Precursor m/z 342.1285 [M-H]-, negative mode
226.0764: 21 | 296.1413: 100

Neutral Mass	343.1354
Candidate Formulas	C18H21N3O2S (+1.0 ppm), C14H24ClF2NO4 (-1.2 ppm), C16H26NO3PS (-3.9 ppm), C13H27FNO4PS (-7.2 ppm); 59 CHNOPSFCl formulas within 10 ppm
Formula	C18H21N3O2S
Groups	amide, thioether, benzene ring, indole, pyrrolidine
Smiles	Cc1ccc2cc(C(=O)N3CSCC3C(=O)N3CCCC3)[nH]c2c1
Name	6-methyl-2-[4-(pyrrolidine-1-carbonyl)-1,3-thiazolidine-3-carbonyl]-1H-indole
Instrument	Bruker timsTOF Pro 2
Collision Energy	20 eV
Ccs	190.3
